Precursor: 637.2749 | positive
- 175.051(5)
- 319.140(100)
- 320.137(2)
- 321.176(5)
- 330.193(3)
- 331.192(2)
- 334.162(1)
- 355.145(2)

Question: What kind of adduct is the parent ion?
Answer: [2M+H]+
Question: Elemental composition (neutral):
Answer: C15H18N4O4
Question: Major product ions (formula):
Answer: 319.140 C15H19N4O4+; 175.051 C9H7N2O2+
Question: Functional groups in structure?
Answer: amide; morpholine; furan; pyrazole
Question: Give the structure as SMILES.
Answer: CNC(=O)C1CN(C(=O)c2cn(C)nc2-c2ccoc2)CCO1
Question: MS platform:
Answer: Bruker timsTOF Pro 2
Question: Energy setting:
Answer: 20 eV
Question: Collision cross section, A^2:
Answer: 241.2
